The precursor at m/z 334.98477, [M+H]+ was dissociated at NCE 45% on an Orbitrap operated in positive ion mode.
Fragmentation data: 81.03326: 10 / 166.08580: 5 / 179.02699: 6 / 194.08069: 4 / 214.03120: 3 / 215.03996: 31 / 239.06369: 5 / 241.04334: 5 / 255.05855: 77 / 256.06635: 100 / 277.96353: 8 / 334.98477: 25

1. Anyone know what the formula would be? C14H11BrN2OS
2. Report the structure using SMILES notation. Cc1sc2ncn(C)c(=O)c2c1-c1ccc(Br)cc1
